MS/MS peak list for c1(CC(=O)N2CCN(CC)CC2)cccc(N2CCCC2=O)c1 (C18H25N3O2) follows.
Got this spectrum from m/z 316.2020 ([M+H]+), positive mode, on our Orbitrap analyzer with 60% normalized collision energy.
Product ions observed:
TALL: 72.0809 [C4H10N+], 115.1233 [C6H15N2+], 174.0923 [C11H12NO+]. MEDIUM: 87.0917 [C4H11N2+], 113.1075 [C6H13N2+], 146.0970 [C10H12N+].
